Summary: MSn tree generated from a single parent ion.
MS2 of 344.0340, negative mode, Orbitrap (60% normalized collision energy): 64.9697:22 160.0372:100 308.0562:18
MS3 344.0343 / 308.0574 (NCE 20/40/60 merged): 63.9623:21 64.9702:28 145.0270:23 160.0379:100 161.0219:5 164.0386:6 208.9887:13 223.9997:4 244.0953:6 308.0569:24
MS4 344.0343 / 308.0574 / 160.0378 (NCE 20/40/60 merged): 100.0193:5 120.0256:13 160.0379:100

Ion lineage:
C12H14ClF3NO3S-, minus ClH gives C12H13F3NO3S-
{"adduct": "[M+Cl]-", "formula": "C12H14F3NO3S", "smiles": "O=S(=O)(NCC1CCCO1)c1cccc(C(F)(F)F)c1"}
